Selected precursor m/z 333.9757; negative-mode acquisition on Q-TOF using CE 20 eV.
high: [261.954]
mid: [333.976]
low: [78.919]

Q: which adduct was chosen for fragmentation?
[M-H]-
Based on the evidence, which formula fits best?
C11H14BrNO4S
SMILES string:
Cc1cc(Br)cc(S(=O)(=O)N(C)CCC(=O)O)c1
